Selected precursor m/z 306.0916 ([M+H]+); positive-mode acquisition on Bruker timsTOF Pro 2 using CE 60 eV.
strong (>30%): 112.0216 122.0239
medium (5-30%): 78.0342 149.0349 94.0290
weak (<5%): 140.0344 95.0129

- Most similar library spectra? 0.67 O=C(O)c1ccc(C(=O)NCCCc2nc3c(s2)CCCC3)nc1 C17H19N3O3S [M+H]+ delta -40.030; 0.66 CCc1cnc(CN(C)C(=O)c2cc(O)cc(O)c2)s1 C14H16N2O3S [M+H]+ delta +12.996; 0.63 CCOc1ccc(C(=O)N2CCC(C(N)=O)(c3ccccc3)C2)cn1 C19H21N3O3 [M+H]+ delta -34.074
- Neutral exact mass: 305.0834
- Which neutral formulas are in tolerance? C8H21Cl2N5OS (-0.2 ppm), C11H16FN3O4S (-0.8 ppm), C14H15N3O3S (+3.0 ppm), C7H18ClFN5O3P (+7.7 ppm), C11H16F5NOS (-9.7 ppm); 53 CHNOPSFCl formulas within 10 ppm
- Empirical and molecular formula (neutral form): C14H15N3O3S
- Compound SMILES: CCN(CCc1nccs1)C(=O)c1ccc(C(=O)O)cn1
